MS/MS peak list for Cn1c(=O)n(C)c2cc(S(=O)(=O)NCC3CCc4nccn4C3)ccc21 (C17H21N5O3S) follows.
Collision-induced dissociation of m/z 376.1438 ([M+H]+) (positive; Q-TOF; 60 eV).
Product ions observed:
mz_values = [121.0766, 161.0715, 95.0609, 96.0684, 133.0765, 82.0527, 177.0660, 107.0607, 81.0448, 149.0716, 92.0501, 118.0530];
intensity_values = [100, 37, 27, 17, 15, 13, 11, 10, 9, 6, 6, 6];
assignment = ["C7H9N2+", "C9H9N2O+", "C5H7N2+", "C5H8N2+", "C8H9N2+", "C4H6N2+", "", "C6H7N2+", "C4H5N2+", "C8H9N2O+", "C6H6N+", "C7H6N2+"]
